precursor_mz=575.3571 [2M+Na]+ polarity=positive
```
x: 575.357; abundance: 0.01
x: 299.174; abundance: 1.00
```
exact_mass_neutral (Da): 276.1838. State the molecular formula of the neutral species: C16H24N2O2. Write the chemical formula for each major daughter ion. 299.174 C16H24N2NaO2+. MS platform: Bruker timsTOF Pro 2. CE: 20 eV. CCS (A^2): 255.1.
